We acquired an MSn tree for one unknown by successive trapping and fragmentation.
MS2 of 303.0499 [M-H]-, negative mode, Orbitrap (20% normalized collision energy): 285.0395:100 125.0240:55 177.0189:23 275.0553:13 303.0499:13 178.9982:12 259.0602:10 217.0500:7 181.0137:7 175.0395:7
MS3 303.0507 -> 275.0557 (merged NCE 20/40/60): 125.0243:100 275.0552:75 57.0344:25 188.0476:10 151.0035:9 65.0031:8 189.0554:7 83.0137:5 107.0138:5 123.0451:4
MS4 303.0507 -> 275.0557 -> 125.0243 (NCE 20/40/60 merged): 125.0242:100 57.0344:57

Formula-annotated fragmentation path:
C15H11O7- -(CO)-> C14H11O6- -(C8H6O3)-> C6H5O3-
formula: C15H12O7
smiles: O=C1c2c(O)cc(O)cc2OC(c2ccc(O)c(O)c2)C1O
name: Taxifolin
reported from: Silybum marianum, Pinus sylvestris, Acacia mearnsii, among others
